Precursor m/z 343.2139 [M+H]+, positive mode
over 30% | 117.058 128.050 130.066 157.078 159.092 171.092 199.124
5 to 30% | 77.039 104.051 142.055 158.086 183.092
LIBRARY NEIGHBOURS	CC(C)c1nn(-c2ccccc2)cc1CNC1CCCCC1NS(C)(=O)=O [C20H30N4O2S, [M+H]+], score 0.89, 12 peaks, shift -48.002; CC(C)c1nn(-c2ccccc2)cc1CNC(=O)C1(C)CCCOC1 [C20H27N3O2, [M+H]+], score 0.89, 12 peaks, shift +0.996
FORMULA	C19H26N4O2
FRAGMENTS	199.124 C13H15N2+, 157.078 C10H9N2+, 128.050 C9H6N+
SMILES	COC1CNC(C(=O)NCc2cn(-c3ccccc3)nc2C(C)C)C1
INSTRUMENT	Bruker timsTOF Pro 2
COLLISION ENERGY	60 eV
CCS	197.7
